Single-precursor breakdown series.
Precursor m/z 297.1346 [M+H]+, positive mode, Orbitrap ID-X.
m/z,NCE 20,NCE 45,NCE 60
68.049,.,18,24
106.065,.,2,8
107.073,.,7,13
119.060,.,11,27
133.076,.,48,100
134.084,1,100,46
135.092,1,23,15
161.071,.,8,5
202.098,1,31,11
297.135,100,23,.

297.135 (C16H17N4O2+) dominates at low energy and 133.076 (C8H9N2+) at high energy.
Q: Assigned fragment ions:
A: 202.098 C11H12N3O+; 135.092 C8H11N2+; 134.084 C8H10N2+; 133.076 C8H9N2+; 119.060 C7H7N2+; 107.073 C7H9N+; 68.049 C4H6N+
Q: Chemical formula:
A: C16H16N4O2
Q: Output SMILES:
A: O=C(c1cc(=O)[nH]c(C2CC2)n1)N1CCCc2ncccc21
